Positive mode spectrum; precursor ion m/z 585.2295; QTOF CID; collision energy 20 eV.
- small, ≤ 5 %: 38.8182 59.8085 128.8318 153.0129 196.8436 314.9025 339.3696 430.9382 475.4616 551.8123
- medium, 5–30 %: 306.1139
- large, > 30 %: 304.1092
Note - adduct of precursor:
[2M+Na]+
How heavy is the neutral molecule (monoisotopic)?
281.1198
Identify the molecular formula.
C13H19N3O2S
Label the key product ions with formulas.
304.1092 C13H19N3NaO2S+
